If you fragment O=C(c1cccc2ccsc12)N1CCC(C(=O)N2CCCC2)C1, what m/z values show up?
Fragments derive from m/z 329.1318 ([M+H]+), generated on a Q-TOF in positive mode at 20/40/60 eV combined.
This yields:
strong (>30%): 133.011 [C8H5S+] 161.006 [C9H5OS+] 329.132 [C18H21N2O2S+]
medium (5-30%): 89.039
weak (<5%): 167.118 [C9H15N2O+] 170.118
CCS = 176.3
